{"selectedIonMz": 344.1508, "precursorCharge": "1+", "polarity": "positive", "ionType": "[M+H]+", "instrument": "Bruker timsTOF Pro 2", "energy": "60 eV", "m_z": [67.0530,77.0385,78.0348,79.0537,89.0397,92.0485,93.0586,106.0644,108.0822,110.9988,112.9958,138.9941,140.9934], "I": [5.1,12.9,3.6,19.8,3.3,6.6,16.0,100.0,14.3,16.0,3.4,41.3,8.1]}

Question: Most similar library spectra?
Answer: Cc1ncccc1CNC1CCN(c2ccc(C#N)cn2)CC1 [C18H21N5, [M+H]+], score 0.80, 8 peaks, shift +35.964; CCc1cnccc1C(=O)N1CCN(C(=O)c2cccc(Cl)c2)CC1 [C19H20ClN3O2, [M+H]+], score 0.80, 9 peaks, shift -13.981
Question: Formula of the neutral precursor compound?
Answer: C19H22ClN3O
Question: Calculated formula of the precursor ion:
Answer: C19H23ClN3O+
Question: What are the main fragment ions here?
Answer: 138.9941 C7H4ClO+, 110.9988 C6H4Cl+, 106.0644 C7H8N+, 93.0586 C6H7N+, 92.0485 C6H6N+, 79.0537 C6H7+, 77.0385 C6H5+, 67.0530 C5H7+
Question: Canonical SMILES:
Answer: Cc1ncccc1CN1CCCN(C(=O)c2ccccc2Cl)CC1
